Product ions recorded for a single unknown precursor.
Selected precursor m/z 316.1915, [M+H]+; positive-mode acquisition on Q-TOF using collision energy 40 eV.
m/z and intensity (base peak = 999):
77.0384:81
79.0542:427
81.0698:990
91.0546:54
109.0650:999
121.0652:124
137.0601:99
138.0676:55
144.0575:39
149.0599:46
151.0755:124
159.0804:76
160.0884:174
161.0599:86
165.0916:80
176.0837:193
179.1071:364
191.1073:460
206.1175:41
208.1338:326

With [M+H]+ as the ion type, we get M = 316.1915 - 1.0073 = 315.1842.
My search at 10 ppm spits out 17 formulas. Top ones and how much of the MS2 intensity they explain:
C19H25NO3 +2.5 ppm, 100%
C14H26ClN5O +5.2 ppm, 98%
C13H26N5O2P +5.7 ppm, 97%
C12H22FN7O2 +7.4 ppm, 97%
Going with C19H25NO3 here - most fragments fit it, +2.5 ppm off, RDBE 8.
Given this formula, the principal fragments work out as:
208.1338 C12H18NO2+, loss of C7H8O
191.1073 C12H15O2+, loss of C7H11NO
179.1071 C11H15O2+, loss of C8H11NO
176.0837 C11H12O2+, loss of C8H14NO
109.0650 C7H9O+, loss of C12H17NO2
81.0698 C6H9+, loss of C13H17NO3
79.0542 C6H7+, loss of C13H19NO3
What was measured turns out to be COc1cc(OC)cc(C2CCN(C(=O)C3C4CCCC43)C2)c1, i.e. C19H25NO3.
